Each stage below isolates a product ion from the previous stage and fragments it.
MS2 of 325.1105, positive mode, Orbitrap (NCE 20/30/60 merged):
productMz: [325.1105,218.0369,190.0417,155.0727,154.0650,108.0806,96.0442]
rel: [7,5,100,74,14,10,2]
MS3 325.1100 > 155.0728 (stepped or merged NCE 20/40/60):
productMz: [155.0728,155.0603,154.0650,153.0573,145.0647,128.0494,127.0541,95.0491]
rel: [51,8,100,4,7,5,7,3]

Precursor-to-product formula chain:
C19H18ClN2O+ -(C8H9ClNO)-> C11H9N+
Adduct: [M+H]+
Formula: C19H17ClN2O
Smiles: c1(-n2cccc2CC(=O)Nc2ccccc2C)ccc(Cl)cc1
